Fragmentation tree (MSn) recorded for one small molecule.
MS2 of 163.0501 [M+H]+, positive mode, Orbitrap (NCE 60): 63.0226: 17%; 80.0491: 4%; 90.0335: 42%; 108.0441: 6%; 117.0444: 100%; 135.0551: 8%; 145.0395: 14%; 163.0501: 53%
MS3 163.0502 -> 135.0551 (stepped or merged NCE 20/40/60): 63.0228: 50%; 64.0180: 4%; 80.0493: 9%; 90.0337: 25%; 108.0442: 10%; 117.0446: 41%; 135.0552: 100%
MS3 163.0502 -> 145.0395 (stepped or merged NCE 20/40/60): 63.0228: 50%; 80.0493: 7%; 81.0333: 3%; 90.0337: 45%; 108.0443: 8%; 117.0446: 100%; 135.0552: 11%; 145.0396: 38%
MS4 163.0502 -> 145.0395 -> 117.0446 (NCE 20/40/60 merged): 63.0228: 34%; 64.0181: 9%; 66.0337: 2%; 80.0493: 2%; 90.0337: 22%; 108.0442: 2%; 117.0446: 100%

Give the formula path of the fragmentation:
C8H7N2O2+ -(CO)-> C7H7N2O+
C8H7N2O2+ -(H2O)-> C8H5N2O+ -(CO)-> C7H5N2+
Formula	C8H6N2O2
Smiles	n1cccc2[nH]cc(C(=O)O)c12
